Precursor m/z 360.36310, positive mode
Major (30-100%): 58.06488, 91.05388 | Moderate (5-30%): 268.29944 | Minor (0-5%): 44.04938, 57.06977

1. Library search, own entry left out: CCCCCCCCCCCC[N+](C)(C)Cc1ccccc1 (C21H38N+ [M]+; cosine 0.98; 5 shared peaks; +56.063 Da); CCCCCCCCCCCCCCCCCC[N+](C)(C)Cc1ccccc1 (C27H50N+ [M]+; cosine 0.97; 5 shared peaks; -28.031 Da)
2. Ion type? [M]+
3. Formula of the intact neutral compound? C25H46N+
4. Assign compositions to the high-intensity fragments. 268.29944 C18H38N+, 91.05388 C7H7+, 58.06488 C3H8N+
5. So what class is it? Benzene and substituted derivatives / Phenylmethylamines
6. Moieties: quaternary ammonium; benzene ring; long alkyl chain
7. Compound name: Cetalkonium
8. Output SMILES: C(CCCCCCCCCCCCCC)C[N+](C)(C)Cc1ccccc1
9. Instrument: Orbitrap ID-X
10. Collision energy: NCE 45%
